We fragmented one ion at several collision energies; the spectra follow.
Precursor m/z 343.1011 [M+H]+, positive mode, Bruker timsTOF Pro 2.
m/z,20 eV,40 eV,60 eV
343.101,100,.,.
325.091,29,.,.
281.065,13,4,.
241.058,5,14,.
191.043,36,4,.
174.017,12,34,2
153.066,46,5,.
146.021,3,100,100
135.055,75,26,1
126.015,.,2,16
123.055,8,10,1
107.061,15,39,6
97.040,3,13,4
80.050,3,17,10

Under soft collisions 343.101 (C14H14F3N4O3+) leads; under hard collisions 146.021 (C6H3F3N+) leads.
Question: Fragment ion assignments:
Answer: 325.091 C14H12F3N4O2+, 281.065 C12H8F3N4O+, 241.058 C11H8F3N2O+, 191.043 C7H6F3N2O+, 174.017 C7H3F3NO+, 153.066 C7H9N2O2+, 146.021 C6H3F3N+, 135.055 C7H7N2O+
Question: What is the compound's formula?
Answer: C14H13F3N4O3
Question: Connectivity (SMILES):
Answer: c1[nH]ncc1OC1COCC1NC(=O)c1ccc(C(F)(F)F)cn1
